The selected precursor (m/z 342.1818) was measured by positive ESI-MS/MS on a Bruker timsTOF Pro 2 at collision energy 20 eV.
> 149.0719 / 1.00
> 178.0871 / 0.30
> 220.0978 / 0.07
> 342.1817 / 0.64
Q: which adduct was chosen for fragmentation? [M+H]+
What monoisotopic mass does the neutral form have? 341.1739
From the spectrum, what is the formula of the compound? C19H23N3O3
Which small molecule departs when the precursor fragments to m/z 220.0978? C7H10N2
Report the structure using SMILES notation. COC(=O)CCN(C(=O)c1cnn2c1CCCC2)c1ccccc1C
